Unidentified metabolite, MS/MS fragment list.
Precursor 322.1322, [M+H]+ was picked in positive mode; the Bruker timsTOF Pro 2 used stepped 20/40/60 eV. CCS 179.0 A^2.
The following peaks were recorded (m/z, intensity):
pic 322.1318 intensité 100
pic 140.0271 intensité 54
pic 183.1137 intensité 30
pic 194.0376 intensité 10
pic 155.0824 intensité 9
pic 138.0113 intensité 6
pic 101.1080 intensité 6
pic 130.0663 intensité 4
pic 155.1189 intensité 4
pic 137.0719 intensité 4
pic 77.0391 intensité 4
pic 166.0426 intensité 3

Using [M+H]+, the arithmetic 322.1322 - 1.0073 gives 321.1249 Da for M.
Searched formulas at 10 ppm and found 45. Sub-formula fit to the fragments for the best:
C16H20ClN3O2 +1.6 ppm, 100%
C15H20N3O3P +2.2 ppm, 100%
C17H15N5O2 +7.3 ppm, 100%
Candidates C16H20ClN3O2 and C17H15N5O2 explain the spectrum equally; C16H20ClN3O2 is correct (+1.6 ppm, RDBE 8).
Identify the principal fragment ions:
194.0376 C10H9ClNO+, loss of C6H12N2O
183.1137 C9H15N2O2+, loss of C7H6ClN
155.0824 C7H11N2O2+, loss of C9H10ClN
140.0271 C7H7ClN+, loss of C9H14N2O2
138.0113 C7H5ClN+, loss of C9H16N2O2
Result: 1-(2-chlorophenyl)-N-methyl-5-oxo-N-(pyrrolidin-3-yl)pyrrolidine-3-carboxamide | C16H20ClN3O2 | CN(C(=O)C1CC(=O)N(c2ccccc2Cl)C1)C1CCNC1
